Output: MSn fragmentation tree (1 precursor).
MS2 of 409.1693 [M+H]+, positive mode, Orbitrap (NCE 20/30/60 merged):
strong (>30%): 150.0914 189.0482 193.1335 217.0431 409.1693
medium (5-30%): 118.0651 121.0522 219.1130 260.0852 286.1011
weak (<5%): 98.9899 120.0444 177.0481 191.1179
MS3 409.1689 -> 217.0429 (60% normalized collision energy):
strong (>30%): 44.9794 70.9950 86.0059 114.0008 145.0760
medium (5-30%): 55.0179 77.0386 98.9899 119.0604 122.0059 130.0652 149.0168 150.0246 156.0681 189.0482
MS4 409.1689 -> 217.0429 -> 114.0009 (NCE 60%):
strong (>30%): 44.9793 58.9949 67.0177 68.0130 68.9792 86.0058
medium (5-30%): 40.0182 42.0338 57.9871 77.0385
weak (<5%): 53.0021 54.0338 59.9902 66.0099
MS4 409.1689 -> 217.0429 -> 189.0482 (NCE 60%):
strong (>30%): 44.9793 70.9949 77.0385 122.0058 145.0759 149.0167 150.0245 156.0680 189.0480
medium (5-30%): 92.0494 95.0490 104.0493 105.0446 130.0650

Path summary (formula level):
C22H25N4O2S+ -(C11H16N2O)-> C11H9N2OS+ -(CO)-> C10H9N2S+
Which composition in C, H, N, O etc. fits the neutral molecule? C22H24N4O2S. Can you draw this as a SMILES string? COc1ccccc1N1CCN(C(=O)Cc2csc(Nc3ccccc3)n2)CC1.
